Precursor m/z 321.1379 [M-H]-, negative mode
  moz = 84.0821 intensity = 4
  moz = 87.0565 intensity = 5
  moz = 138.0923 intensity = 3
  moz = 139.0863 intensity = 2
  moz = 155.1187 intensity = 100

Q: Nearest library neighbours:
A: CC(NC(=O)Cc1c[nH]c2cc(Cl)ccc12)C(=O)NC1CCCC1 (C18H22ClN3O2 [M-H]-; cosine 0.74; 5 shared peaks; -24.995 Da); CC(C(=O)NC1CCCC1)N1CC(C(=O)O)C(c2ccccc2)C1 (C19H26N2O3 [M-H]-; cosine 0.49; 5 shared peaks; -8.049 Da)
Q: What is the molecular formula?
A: C17H23ClN2O2
Q: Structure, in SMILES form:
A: CC(NC(=O)CCc1ccccc1Cl)C(=O)NC1CCCC1
Q: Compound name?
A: 2-[3-(2-chlorophenyl)propanamido]-N-cyclopentylpropanamide
Q: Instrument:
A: Bruker timsTOF Pro 2
Q: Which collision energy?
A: 40 eV
Q: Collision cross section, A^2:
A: 178.1
